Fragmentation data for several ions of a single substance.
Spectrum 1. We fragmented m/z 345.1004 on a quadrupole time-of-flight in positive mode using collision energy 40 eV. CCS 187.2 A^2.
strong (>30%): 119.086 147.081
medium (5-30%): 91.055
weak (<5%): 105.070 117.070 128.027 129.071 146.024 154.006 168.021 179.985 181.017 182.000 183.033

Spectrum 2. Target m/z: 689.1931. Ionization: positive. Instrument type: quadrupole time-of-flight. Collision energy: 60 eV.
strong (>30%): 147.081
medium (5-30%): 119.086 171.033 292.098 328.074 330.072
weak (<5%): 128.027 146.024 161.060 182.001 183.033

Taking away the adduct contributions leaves 344.0931 from 345.1004 as [M+H]+; 344.0929 from 689.1931 as [2M+H]+.
1. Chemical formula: C18H17ClN2O3
2. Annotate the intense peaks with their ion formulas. from the [2M+H]+ precursor, 328.074 C18H15ClNO3+, 171.033 C7H8ClN2O+, 147.081 C10H11O+, 119.086 C9H11+
3. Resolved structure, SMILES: C(=O)(Nc1cc(C(N)=O)ccc1Cl)C1COc2cc(C)c(C)cc21
